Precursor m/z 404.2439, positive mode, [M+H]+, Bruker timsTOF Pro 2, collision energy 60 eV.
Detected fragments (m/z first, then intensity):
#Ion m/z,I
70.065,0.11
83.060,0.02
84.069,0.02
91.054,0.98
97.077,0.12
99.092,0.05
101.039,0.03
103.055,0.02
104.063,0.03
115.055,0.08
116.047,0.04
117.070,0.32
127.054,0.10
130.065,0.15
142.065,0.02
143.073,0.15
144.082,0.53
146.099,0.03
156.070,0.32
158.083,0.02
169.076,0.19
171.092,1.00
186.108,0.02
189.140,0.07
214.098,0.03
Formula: C24H29N5O
Smiles: CC(NC(=O)CN1CCN(Cc2ccccc2)CC1)c1ccc(-n2ccnc2)cc1
